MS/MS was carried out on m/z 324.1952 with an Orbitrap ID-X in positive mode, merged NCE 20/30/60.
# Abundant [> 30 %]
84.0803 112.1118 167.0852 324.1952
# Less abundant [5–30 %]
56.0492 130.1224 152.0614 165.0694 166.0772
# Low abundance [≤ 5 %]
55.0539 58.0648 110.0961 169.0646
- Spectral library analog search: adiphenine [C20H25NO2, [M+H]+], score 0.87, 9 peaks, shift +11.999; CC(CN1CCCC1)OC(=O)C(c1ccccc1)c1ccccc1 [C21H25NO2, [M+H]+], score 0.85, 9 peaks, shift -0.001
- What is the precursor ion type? [M+H]+
- Neutral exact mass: 323.1885
- Candidate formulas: C21H25NO2 (-1.9 ppm), C12H27FN5O2P (-2.2 ppm), C14H25N7S (-4.0 ppm), C15H31Cl2N3 (-4.9 ppm); 13 CHNOPSFCl formulas within 5 ppm
- Anyone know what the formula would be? C21H25NO2
- The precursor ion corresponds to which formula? C21H26NO2+
- Major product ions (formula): 167.0852 C13H11+; 166.0772 C13H10+; 165.0694 C13H9+; 130.1224 C7H16NO+; 112.1118 C7H14N+; 84.0803 C5H10N+; 58.0648 C3H8N+; 56.0492 C3H6N+
- Propose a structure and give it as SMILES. CCN1CCCC(OC(=O)C(c2ccccc2)c2ccccc2)C1
- What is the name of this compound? piperidolate
